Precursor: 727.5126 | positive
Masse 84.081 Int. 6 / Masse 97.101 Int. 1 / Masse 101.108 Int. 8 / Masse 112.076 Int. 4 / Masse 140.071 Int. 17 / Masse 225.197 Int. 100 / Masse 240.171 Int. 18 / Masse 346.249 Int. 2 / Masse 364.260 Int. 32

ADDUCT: [2M+H]+
FORMULA: C20H33N3O3
SMILES: CC1CN(C(=O)C2CCNC(=O)CC2)CC1NC(=O)CC1CCCCC1
INSTRUMENT: Bruker timsTOF Pro 2
COLLISION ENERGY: 60 eV
CCS: 272.1
